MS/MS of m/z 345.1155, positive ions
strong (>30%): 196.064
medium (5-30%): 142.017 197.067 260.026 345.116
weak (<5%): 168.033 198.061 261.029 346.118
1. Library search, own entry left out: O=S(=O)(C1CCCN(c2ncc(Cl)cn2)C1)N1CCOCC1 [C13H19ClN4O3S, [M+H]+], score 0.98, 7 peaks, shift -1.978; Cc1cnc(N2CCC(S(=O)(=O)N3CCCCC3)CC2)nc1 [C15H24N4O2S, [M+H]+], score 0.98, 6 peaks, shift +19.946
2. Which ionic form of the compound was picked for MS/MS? [M+H]+
3. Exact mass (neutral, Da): 344.1074
4. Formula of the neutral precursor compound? C14H21ClN4O2S
5. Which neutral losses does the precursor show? C5H11N (piperidine) to 260.026
6. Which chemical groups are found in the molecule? sulfonamide, piperidine, pyrimidine, aryl chloride
7. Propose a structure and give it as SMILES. O=S(=O)(C1CCN(c2ncc(Cl)cn2)CC1)N1CCCCC1
8. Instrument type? Bruker timsTOF Pro 2
9. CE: 20 eV
10. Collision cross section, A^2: 176.0
